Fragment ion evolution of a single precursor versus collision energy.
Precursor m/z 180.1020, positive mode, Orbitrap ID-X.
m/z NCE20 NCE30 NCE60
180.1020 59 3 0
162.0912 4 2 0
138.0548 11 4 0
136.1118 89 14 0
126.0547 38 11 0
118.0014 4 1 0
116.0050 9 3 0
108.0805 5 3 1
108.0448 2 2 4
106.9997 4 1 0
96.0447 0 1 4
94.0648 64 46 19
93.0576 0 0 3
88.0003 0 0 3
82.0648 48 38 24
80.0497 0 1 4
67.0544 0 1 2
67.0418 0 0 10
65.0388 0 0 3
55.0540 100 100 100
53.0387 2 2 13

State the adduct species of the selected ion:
[M+H]+
Note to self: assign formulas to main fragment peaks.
138.0548 C7H8NO2+, 136.1118 C9H14N+, 126.0547 C6H8NO2+, 94.0648 C6H8N+, 82.0648 C5H8N+, 55.0540 C4H7+, 53.0387 C4H5+
From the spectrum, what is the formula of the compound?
C10H13NO2
Proposed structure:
Cc1c(C(=O)O)ccn1CC1CC1
